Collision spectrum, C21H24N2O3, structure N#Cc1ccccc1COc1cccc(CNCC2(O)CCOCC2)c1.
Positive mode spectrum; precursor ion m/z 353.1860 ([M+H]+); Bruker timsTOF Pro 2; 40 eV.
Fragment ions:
mz,intensity,formula
116.0498,2,C8H6N+
165.0702,2,C13H9+
166.0752,2,
167.0840,9,C13H11+
177.0702,2,C14H9+
193.0888,5,C14H11N+
194.0967,100,C14H12N+
204.0810,5,C15H10N+
222.0916,22,C15H12NO+
Ion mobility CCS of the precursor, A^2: 185.5
